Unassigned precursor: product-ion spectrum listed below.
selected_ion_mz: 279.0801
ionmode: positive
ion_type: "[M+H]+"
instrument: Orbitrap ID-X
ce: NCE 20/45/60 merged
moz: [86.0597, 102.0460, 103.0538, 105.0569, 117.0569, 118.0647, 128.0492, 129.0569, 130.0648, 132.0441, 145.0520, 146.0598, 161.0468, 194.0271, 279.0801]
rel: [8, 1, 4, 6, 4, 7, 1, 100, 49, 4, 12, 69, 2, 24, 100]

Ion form [M+H]+; neutral M computed as 279.0801 - 1.0073 = 278.0728.
5 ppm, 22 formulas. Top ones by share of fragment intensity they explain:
C11H8F2N6O +0.2 ppm, 99%
C13H14N2O3S +1.1 ppm, 100%
C7H15N6O2PS +4.8 ppm, 98%
Fragments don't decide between C13H14N2O3S and C11H8F2N6O here. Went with C13H14N2O3S (+1.1 ppm, RDBE 8).
Subformula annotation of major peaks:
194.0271 C9H8NO2S+, loss of C4H7NO
130.0648 C9H8N+, loss of C4H7NO3S
129.0569 C9H7N+, loss of C4H8NO3S
86.0597 C4H8NO+, loss of C9H7NO2S
Substructure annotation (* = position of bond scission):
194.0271 *S(=O)(=O)c1cccc2cnccc12
130.0648 *c1cccc2cnccc12
129.0569 *c1cccc2cnccc12
86.0597 *N1CCOCC1
The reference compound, O=S(=O)(c1cccc2cnccc12)N1CCOCC1, has the formula C13H14N2O3S.
